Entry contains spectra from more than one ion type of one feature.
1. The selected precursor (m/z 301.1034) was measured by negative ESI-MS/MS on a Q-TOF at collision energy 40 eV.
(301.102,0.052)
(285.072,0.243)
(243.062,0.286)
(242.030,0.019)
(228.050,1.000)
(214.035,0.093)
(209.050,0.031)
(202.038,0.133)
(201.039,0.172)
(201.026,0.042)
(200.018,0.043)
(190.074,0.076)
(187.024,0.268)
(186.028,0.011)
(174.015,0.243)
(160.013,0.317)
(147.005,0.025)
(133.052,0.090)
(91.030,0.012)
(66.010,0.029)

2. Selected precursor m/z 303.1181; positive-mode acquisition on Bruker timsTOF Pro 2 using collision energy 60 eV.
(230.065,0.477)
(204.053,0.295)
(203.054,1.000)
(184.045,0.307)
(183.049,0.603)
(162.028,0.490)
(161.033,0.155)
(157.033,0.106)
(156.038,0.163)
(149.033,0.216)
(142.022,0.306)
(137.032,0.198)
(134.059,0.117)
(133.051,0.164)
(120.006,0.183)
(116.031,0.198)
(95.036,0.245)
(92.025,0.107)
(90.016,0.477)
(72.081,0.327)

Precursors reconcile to 302.1107 from 301.1034 as [M-H]-; 302.1108 from 303.1181 as [M+H]+.
Formula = C11H13F3N6O
Fragments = from the [M+H]+ precursor, 230.065 C8H7F3N5+, 72.081 C4H10N+
Smiles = CC(Nc1cc(C(F)(F)F)nc2ncnn12)C(=O)N(C)C
